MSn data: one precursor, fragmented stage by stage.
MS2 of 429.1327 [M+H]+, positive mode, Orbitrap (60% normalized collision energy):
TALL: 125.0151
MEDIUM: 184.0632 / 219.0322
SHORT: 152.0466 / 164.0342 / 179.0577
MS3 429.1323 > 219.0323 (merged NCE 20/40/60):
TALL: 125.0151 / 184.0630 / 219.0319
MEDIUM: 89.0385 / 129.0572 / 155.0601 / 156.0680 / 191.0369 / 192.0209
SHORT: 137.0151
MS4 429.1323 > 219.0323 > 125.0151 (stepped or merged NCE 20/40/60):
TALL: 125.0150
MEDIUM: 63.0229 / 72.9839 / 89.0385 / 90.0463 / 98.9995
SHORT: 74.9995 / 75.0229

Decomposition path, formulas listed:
C21H22ClN4O4+ -(C10H14N2O3)-> C11H8ClN2O+ -(C4H2N2O)-> C7H6Cl+
- Molecular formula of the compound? C21H21ClN4O4
- Candidate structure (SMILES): COc1ccc(C=NNC(=O)c2ccn(Cc3ccc(Cl)cc3)n2)c(OC)c1OC
